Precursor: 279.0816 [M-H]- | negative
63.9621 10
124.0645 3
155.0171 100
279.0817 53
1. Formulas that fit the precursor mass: C13H16N2O3S (+2.5 ppm), C11H21O4PS (-3.4 ppm), C10H20N2O3S2 (-9.5 ppm); 34 CHNOPSFCl formulas within 10 ppm
2. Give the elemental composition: C13H16N2O3S
3. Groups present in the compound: sulfonamide; benzene ring
4. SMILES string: CC(C)c1cc(NS(=O)(=O)Cc2ccccc2)no1
5. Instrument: Bruker timsTOF Pro 2
6. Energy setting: 20/40/60 eV combined
7. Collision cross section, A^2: 164.2
